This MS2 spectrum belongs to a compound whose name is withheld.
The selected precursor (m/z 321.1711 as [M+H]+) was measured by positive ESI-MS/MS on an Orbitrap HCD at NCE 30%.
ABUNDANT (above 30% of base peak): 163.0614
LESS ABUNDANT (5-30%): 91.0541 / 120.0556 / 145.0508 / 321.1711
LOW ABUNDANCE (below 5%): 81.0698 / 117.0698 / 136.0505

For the [M+H]+ case the neutral comes to 321.1711 - 1.0073 = 320.1638 Da.
Searched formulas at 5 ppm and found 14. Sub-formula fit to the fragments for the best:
C19H20N4O +0.4 ppm, 100%
C11H22ClFN8 -0.5 ppm, 82%
C16H21FN4O2 -3.2 ppm, 100%
Rather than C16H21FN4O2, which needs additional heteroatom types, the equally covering C19H20N4O is selected (+0.4 ppm, RDBE 12).
Top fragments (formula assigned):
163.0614 C7H7N4O+, loss of C12H14
145.0508 C7H5N4+, loss of C12H16O
120.0556 C6H6N3+, loss of C13H15NO
91.0541 C7H7+, loss of C12H14N4O; benzyl/tropylium
81.0698 C6H9+, loss of C13H12N4O
Structure: O=C(NCC1(Cc2ccccc2)CCC1)c1nccn2ccnc12 (C19H20N4O).
